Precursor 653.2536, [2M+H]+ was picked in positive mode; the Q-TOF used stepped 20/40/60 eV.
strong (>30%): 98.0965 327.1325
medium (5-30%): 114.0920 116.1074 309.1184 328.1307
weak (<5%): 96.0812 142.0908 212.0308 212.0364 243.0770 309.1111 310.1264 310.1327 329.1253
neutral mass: 326.1242
formula: C16H17F3N2O2
fragments: 116.1074 C6H14NO+; 114.0920 C6H12NO+; 98.0965 C6H12N+
smiles: C1(N(C)C(=O)c2cc3ccc(C(F)(F)F)cc3[nH]2)CCCC1O
